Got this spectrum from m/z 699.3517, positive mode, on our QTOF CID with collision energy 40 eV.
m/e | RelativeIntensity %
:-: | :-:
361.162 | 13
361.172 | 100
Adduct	[2M+Na]+
Neutral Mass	338.1806
Formula	C18H24F2N2O2
Precursor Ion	C36H48F4N4NaO4+
